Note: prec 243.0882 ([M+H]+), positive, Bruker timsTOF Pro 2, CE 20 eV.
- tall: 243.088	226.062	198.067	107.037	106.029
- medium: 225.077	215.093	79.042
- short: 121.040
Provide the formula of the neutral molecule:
C12H10N4O2
Which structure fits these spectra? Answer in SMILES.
NC(=O)c1cccc(NC(=O)c2ccncc2)n1
